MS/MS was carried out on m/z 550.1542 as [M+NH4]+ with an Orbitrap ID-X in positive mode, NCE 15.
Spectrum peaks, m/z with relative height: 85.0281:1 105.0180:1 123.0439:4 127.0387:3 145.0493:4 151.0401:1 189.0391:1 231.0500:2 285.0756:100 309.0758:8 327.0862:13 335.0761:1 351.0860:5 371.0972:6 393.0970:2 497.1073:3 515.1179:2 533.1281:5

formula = C25H24O13
smiles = C(OC(=O)CC(=O)O)C1OC(Oc2ccc3c(c2)OCC2c4cc5c(cc4OC32)OCO5)C(O)C(O)C1O
